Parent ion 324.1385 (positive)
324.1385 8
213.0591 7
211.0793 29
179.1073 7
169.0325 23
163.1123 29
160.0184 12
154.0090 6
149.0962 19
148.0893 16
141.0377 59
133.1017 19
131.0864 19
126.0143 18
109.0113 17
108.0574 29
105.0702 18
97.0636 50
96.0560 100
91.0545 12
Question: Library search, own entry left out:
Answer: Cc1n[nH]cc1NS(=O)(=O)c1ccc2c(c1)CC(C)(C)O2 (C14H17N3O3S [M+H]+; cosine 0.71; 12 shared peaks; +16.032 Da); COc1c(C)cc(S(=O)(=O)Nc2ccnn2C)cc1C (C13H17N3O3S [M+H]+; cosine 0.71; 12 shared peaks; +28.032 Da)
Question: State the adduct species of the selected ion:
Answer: [M+H]+
Question: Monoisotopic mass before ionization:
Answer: 323.1304
Question: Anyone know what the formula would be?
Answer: C15H21N3O3S
Question: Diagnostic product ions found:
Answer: 91.0545 = benzyl/tropylium
Question: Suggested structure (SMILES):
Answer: COc1cc(C)c(S(=O)(=O)Nc2c[nH]nc2C)cc1C(C)C
Question: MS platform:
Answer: Bruker timsTOF Pro 2
Question: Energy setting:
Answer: 40 eV
Question: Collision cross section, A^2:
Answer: 184.5
